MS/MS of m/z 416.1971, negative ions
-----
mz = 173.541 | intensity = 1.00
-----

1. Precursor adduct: [M+Cl]-
2. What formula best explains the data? C20H27N7O
3. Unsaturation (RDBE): 11
4. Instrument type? Orbitrap ID-X
5. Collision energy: stepped or merged NCE 15/20/60
